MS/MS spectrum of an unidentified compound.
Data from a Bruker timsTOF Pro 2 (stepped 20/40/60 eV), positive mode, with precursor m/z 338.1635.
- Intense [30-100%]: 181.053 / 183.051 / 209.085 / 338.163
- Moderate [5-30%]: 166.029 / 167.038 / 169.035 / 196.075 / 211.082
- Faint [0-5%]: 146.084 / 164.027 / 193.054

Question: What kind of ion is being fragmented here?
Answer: [M+H]+
Question: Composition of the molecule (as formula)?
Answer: C17H24ClN3O2
Question: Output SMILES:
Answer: CN1CCCN(CC(=O)NC2CCOCC2)c2cc(Cl)ccc21
